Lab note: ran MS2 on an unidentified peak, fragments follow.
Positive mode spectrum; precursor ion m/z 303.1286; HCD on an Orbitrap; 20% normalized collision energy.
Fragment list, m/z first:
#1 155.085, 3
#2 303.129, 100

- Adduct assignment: [M+H]+
- Determine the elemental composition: C12H19FN4O2S
- Canonical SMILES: CCc1ncnc(N2CCC(N(C)S(C)(=O)=O)C2)c1F
